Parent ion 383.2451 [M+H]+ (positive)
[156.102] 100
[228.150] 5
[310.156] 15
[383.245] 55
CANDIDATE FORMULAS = C22H30N4O2 (+2.5 ppm), C14H35ClN8S (-4.1 ppm), C19H36F2O3S (+6.5 ppm); 43 CHNOPSFCl formulas within 10 ppm
FORMULA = C22H30N4O2
RDBE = 10
SMILES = CCN(CC)C(=O)CCC(=O)N1CCCCC1c1nc(-c2ccccc2)c[nH]1
INSTRUMENT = Bruker timsTOF Pro 2
COLLISION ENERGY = 20 eV
CCS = 194.3
